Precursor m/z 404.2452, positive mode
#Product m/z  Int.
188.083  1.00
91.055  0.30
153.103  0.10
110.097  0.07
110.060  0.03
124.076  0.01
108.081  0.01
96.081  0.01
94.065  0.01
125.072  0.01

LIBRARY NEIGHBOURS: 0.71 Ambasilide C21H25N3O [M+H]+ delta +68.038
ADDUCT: [M+H]+
NEUTRAL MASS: 403.2372
CANDIDATE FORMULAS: C21H30FN5O2 (-1.1 ppm), C24H29N5O (+1.8 ppm), C22H34N3O2P (-2.3 ppm); 47 CHNOPSFCl formulas within 10 ppm
FORMULA: C24H29N5O
FRAGMENTS: 188.083 C10H10N3O+; 153.103 C8H13N2O+; 91.055 C7H7+
DIAGNOSTIC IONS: 91.055 = benzyl/tropylium
SMILES: Cc1cc(C)n2nc(C)c(C(=O)N3CCC4(CCN(Cc5ccccc5)C4)C3)c2n1
INSTRUMENT: Bruker timsTOF Pro 2
COLLISION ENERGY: 40 eV
CCS: 201.0
